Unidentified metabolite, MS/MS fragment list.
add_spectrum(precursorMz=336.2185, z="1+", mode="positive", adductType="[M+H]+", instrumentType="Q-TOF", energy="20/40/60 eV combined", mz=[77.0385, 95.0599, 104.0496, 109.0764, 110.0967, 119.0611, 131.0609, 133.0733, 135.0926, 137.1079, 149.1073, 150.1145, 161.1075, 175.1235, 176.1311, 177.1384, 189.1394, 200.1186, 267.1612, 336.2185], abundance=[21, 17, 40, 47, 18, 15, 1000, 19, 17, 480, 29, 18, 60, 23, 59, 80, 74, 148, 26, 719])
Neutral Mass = 335.2110
Precursor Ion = C20H26N5+
Fragments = 200.1186 C12H14N3+, 189.1394 C12H17N2+, 177.1384 C11H17N2+, 137.1079 C8H13N2+, 131.0609 C8H7N2+
Formula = C20H25N5
Rdbe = 11
Groups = tertiary amine; pyridine; pyrrolidine; imidazole
Smiles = c1cc(CN2CCCC2c2nc3c(n2C)CCCC3)n2ccnc2c1
